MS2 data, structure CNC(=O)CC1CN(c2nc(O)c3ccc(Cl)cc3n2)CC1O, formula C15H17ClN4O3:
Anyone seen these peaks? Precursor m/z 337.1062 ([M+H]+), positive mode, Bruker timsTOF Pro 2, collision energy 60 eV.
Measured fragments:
m/z 82.066; y 0.06; annotation C5H8N+
m/z 93.046; y 0.23
m/z 123.995; y 0.37
m/z 126.011; y 0.09
m/z 152.998; y 0.05
m/z 154.006; y 0.17
m/z 163.994; y 0.06
m/z 166.006; y 0.05
m/z 179.001; y 1.00; annotation C8H4ClN2O+
m/z 185.059; y 0.11
m/z 203.037; y 0.06
m/z 219.028; y 0.06
m/z 220.028; y 0.11; annotation C10H7ClN3O+
m/z 228.033; y 0.08; annotation C12H7ClN3+
m/z 246.044; y 0.19; annotation C12H9ClN3O+
m/z 258.044; y 0.05; annotation C13H9ClN3O+
